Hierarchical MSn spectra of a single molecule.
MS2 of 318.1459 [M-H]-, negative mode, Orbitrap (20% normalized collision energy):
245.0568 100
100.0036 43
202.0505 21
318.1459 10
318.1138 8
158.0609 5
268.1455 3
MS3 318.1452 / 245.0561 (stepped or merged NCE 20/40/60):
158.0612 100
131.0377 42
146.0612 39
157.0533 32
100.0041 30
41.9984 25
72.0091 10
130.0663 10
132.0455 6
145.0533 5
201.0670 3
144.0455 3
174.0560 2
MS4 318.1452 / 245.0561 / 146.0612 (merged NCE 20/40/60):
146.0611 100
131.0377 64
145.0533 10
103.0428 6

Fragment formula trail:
C16H20N3O4-, minus C4H11N gives C12H9N2O4-, minus C3HNO3 gives C9H8NO-
Which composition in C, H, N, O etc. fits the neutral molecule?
C16H21N3O4
What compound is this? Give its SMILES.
CC(C)N(C)C(=O)NC(Cc1c[nH]c2ccc(O)cc12)C(=O)O
